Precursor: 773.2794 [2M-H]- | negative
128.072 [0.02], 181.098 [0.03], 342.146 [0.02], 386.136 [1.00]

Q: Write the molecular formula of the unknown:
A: C19H21N3O6
Q: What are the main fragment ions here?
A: 386.136 C19H20N3O6-, 181.098 C9H13N2O2-
Q: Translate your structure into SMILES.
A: CN(CC(=O)N1CCCC(C(=O)O)C1)C(=O)c1ccc2c(c1)C(=O)N(C)C2=O
Q: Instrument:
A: Bruker timsTOF Pro 2
Q: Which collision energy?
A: 40 eV
Q: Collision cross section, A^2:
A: 257.5
